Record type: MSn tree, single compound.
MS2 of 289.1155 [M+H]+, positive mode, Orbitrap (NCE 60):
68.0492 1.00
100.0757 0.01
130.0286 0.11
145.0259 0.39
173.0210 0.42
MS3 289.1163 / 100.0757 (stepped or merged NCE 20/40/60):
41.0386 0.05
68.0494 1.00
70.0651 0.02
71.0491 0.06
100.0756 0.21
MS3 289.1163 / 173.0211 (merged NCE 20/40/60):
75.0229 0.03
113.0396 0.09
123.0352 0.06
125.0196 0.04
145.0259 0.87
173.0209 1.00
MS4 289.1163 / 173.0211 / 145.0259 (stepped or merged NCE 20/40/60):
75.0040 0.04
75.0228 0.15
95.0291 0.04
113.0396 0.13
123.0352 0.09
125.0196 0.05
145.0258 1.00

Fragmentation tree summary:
C13H16F3N2O2+, minus C8H6F3NO gives C5H10NO+
C13H16F3N2O2+, minus C5H12N2O gives C8H4F3O+, minus CO gives C7H4F3+
{"formula": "C13H15F3N2O2", "smiles": "COC1CNCC1NC(=O)c1ccccc1C(F)(F)F"}
